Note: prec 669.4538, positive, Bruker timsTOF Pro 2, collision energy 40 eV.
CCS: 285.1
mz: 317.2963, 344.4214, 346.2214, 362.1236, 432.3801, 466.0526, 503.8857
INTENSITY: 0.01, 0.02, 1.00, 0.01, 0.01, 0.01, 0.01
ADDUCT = [2M+Na]+
FORMULA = C16H29N5O2
FRAGMENTS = 346.2214 C16H29N5NaO2+
RDBE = 5
